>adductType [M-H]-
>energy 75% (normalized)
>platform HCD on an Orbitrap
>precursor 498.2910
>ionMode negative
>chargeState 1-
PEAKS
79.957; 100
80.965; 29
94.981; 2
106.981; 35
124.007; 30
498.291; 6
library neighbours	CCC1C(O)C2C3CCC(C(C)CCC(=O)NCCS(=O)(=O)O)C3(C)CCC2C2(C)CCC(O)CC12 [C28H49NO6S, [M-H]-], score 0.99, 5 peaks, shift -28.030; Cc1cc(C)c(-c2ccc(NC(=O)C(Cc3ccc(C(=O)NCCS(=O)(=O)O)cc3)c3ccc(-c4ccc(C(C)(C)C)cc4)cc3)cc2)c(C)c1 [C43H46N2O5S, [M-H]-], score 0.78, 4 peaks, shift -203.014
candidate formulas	C26H45NO6S (+3.0 ppm), C26H43ClF5N (-4.3 ppm), C27H38FN5O3 (+4.8 ppm); 52 CHNOPSFCl formulas within 5 ppm
formula	C26H45NO6S
rdbe	5
smiles	CC(CCC(=O)NCCS(=O)(=O)O)C1CCC2C3C(O)CC4CC(O)CCC4(C)C3CCC12C
reported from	Homo sapiens
